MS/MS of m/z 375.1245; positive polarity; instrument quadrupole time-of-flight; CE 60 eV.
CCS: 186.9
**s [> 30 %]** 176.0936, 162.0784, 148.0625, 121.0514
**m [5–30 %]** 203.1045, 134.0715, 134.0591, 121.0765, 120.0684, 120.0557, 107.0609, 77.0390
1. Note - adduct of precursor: [M+H]+
2. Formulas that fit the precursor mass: C14H27ClO7S (+1.7 ppm), C18H21F3O3S (+2.3 ppm), C16H18N6O3S (+3.0 ppm), C13H19F5N4OS (-7.4 ppm); 126 CHNOPSFCl formulas within 10 ppm
3. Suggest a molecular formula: C16H18N6O3S
4. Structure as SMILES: COc1ccc(S(=O)(=O)N2CCN(c3ccc4nncn4n3)CC2)cc1
